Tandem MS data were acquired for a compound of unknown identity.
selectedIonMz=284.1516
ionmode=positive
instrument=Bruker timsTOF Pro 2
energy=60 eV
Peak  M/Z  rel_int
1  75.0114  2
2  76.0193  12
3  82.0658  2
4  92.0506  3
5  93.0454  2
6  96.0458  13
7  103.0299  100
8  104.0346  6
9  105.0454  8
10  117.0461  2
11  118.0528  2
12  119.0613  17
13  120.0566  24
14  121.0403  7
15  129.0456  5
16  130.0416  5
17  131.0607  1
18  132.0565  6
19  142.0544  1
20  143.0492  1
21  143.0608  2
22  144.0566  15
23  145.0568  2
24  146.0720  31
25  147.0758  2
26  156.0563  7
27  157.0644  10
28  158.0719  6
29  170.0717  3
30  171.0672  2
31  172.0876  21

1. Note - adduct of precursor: [M+H]+
2. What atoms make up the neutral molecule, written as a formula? C15H17N5O
3. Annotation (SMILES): N1(c2ccc(C#N)cn2)CCN(Cc2cc(C)no2)CC1
